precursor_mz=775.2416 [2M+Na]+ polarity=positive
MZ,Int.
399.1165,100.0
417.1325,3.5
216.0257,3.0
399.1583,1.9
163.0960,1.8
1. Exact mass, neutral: 376.1257
2. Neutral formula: C19H21FN2O3S
3. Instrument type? Bruker timsTOF Pro 2
4. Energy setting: 60 eV
5. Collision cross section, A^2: 260.7
